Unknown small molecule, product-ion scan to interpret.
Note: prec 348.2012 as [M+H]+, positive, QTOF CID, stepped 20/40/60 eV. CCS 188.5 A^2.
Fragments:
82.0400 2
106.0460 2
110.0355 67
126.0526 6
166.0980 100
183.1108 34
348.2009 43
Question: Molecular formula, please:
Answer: C15H24F3N5O
Question: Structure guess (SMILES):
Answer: CC(C)Cn1cc(NC(=O)N2CCN(CC(F)(F)F)C(C)C2)cn1
